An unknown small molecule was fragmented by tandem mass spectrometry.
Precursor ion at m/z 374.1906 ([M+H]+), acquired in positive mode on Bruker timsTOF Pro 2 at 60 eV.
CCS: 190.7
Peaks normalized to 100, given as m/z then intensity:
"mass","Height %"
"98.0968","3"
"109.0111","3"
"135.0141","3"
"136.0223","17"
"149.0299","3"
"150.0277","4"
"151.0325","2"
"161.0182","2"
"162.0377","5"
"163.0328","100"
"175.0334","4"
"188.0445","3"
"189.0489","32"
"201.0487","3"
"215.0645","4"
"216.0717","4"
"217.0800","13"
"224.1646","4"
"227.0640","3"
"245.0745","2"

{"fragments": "224.1646 C13H22NO2+; 217.0800 C12H13N2S+; 215.0645 C12H11N2S+; 189.0489 C10H9N2S+; 175.0334 C9H7N2S+; 163.0328 C8H7N2S+; 162.0377 C9H8NS+; 136.0223 C7H6NS+", "formula": "C20H27N3O2S", "smiles": "COCC1CCCN(C(=O)C2CCN(c3nc4ccccc4s3)CC2)C1"}
